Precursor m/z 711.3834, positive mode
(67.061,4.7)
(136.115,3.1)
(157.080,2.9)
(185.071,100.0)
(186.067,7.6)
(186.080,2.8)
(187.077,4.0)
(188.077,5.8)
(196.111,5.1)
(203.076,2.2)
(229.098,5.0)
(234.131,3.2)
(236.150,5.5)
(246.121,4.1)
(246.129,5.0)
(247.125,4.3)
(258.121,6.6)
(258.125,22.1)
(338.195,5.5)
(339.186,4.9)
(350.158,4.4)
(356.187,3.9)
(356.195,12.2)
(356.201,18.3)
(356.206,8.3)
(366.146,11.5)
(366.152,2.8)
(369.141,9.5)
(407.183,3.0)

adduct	[2M+H]+
formula	C20H25N3O3
precursor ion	C40H51N6O6+
groups	amide; benzene ring; pyrazole
smiles	Cc1cc(C(=O)N2CCOC3(CCOCC3)CC2)ccc1-n1cccn1
name	10-[3-methyl-4-(1H-pyrazol-1-yl)benzoyl]-3,7-dioxa-10-azaspiro[5.6]dodecane
instrument	Bruker timsTOF Pro 2
collision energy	60 eV
ccs	271.8
